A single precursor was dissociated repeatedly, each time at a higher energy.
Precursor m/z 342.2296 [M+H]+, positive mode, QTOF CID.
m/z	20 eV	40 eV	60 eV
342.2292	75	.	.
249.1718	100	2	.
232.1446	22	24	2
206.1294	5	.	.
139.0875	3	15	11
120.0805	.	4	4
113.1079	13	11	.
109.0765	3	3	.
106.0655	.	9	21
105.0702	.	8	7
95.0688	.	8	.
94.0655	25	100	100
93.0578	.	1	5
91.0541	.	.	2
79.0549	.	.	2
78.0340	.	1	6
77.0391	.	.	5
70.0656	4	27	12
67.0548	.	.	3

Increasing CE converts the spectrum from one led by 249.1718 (C13H21N4O+) to one led by 94.0655 (C6H8N+).
Q: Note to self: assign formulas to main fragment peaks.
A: 249.1718 C13H21N4O+, 232.1446 C13H18N3O+, 139.0875 C7H11N2O+, 113.1079 C6H13N2+, 106.0655 C7H8N+, 94.0655 C6H8N+, 70.0656 C4H8N+
Q: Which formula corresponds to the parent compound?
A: C19H27N5O
Q: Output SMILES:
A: Cn1ccc(CNC(=O)NC2CCN(CCc3ccncc3)CC2)c1
